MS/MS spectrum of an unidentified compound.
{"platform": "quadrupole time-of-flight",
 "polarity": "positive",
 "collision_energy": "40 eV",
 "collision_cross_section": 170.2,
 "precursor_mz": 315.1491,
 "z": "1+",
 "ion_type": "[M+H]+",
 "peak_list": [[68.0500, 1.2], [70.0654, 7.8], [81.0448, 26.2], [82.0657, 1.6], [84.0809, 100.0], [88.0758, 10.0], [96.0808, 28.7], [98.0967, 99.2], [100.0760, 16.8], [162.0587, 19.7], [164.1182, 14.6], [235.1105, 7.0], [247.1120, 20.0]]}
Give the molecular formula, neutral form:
C13H22N4O3S
What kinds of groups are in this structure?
tertiary amine, sulfonamide, piperidine, morpholine, imidazole
Resolved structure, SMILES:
O=S(=O)(C1CCCN(Cc2ncc[nH]2)C1)N1CCOCC1
